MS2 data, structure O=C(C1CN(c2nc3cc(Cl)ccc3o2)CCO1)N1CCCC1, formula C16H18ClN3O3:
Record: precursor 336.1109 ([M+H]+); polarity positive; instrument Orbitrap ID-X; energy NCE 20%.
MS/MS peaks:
mz 237.043 intens 12 [C11H10ClN2O2+]; mz 265.038 intens 4 [C12H10ClN2O3+]; mz 336.111 intens 100 [C16H19ClN3O3+]
